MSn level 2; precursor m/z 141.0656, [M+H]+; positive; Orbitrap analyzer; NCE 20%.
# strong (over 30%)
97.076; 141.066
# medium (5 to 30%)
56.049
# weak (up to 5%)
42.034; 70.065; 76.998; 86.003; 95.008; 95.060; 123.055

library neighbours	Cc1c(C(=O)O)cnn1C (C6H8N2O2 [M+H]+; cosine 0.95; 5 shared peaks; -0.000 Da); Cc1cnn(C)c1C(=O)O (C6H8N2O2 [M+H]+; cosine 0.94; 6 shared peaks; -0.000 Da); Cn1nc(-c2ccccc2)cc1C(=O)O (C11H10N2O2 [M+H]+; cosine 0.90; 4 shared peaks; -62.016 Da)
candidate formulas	C6H8N2O2 (-1.8 ppm)
formula	C6H8N2O2
rdbe	4
groups	carboxylic acid; pyrazole
smiles	Cc1n[nH]c(C)c1C(=O)O
name	3,5-Dimethyl-1H-pyrazole-4-carboxylic Acid
